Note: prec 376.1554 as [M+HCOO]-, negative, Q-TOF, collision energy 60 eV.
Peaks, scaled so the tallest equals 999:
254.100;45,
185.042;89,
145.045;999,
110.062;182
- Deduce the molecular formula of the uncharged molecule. C19H22FNO3
- Identify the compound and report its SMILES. c1(F)ccc(C(=O)NC(CCO)C2CCOCC2)c2ccccc12
